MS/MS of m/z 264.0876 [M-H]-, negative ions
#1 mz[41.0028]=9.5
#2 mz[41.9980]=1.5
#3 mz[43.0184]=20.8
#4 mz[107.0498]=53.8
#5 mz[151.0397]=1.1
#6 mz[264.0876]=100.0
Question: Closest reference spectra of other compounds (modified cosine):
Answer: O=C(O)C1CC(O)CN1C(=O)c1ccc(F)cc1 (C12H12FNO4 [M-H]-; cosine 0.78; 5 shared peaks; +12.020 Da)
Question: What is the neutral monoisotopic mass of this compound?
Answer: 265.0950
Question: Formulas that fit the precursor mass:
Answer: C13H15NO5 (-0.6 ppm), C7H16N5O4P (+3.3 ppm), C10H16FNO6 (-4.9 ppm); 9 CHNOPSFCl formulas within 5 ppm
Question: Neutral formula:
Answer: C13H15NO5
Question: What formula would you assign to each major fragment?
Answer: 107.0498 C7H7O-; 43.0184 C2H3O-; 41.0028 C2HO-
Question: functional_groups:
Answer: carboxylic acid; carbamate; benzene ring; morpholine
Question: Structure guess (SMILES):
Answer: O=C(O)C1CN(C(=O)OCc2ccccc2)CCO1
Question: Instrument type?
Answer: Orbitrap ID-X
Question: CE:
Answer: merged NCE 20/30/60
